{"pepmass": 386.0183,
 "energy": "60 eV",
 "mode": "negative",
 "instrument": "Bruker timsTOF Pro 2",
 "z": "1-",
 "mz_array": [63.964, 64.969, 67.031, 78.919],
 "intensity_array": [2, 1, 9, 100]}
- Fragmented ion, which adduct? [M-H]-
- Exact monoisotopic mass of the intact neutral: 387.0252
- what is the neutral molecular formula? C14H18BrN3O3S
- Assign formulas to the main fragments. 78.919 Br-, 67.031 C3H3N2-
- What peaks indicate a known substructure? 78.919 = bromide
- Which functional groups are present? methoxy, sulfonamide, benzene ring, imidazole, aryl bromide
- 2D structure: COc1cc(C)c(Br)cc1S(=O)(=O)NCCCn1ccnc1
